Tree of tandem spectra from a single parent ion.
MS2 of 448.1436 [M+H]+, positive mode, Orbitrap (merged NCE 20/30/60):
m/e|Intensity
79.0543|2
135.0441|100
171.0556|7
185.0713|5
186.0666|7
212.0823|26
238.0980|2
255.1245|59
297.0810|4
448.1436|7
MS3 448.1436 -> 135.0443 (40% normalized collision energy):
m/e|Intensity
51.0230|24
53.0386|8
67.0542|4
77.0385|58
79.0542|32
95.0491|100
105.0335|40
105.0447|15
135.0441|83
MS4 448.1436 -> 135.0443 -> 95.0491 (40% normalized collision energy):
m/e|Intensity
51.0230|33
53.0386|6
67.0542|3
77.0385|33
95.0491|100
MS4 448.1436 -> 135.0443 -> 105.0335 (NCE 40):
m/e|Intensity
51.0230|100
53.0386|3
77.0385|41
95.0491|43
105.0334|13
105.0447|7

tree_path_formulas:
C23H22N5O3S+ -(C15H15N5OS)-> C8H7O2+ -(C2O)-> C6H7O+
C23H22N5O3S+ -(C15H15N5OS)-> C8H7O2+ -(CH2O)-> C7H5O+
Formula: C23H21N5O3S
Class: Diazinanes / Piperazines
Name: Amuvatinib
Smiles: S=C(NCc1ccc2c(c1)OCO2)N1CCN(c2ncnc3c2oc2ccccc23)CC1
